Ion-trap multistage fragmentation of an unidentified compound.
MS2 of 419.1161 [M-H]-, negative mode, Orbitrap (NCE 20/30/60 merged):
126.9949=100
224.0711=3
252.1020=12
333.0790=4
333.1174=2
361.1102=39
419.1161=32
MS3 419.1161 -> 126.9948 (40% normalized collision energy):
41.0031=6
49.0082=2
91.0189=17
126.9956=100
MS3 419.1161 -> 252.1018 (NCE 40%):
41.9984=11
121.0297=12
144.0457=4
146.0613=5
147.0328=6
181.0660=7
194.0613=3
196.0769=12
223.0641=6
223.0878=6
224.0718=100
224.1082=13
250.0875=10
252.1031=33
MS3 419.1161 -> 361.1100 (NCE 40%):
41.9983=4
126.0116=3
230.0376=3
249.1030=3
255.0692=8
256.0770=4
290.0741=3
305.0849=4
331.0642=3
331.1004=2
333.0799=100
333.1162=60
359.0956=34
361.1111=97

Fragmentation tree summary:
C24H20ClN2O3- -(C18H16N2O2)-> C6H4ClO-
C24H20ClN2O3- -(C8H6ClNO)-> C16H14NO2-
C24H20ClN2O3- -(C2H2O2)-> C22H18ClN2O-
1. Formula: C24H21ClN2O3
2. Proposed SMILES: O=C(COc1ccc(Cl)cc1)Nc1ccc2c(c1)N(C(=O)c1ccccc1)CCC2
